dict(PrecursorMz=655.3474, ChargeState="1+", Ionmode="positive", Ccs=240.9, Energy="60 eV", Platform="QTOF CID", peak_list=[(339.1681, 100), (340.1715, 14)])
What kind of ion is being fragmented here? [2M+Na]+
Neutral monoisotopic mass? 316.1787
Write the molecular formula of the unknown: C18H24N2O3
